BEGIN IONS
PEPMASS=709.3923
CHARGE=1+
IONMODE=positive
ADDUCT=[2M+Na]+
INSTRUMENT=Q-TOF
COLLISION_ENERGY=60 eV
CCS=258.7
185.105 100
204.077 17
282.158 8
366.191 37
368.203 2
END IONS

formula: C18H25N5O2
precursor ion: C36H50N10NaO4+
smiles: Cc1noc(C(NC(=O)N2CCN(C)c3ccccc3C2)C(C)C)n1
